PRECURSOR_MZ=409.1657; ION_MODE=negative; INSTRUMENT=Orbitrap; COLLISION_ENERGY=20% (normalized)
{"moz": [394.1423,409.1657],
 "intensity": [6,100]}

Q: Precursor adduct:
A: [M-H]-
Q: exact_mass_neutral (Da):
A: 410.1729
Q: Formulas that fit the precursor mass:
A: C24H26O6 (+0.1 ppm), C17H31F5OS2 (-1.6 ppm), C23H21F3N4 (+2.8 ppm); 69 CHNOPSFCl formulas within 5 ppm
Q: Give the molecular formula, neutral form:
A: C24H26O6
Q: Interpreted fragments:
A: 394.1423 C23H22O6-
Q: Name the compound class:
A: Organoheterocyclic compounds > Benzopyrans
Q: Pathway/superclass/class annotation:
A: Shikimates and Phenylpropanoids / Xanthones / Plant xanthones
Q: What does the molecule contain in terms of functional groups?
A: phenol, methoxy, benzene ring, prenyl
Q: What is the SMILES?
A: c1c(O)c2c(c3c(=O)c4c(CC=C(C)C)c(OC)c(O)cc4oc13)OC(C)(C)CC2
Q: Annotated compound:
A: 1-Isomangostin
Q: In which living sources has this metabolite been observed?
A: Garcinia mangostana
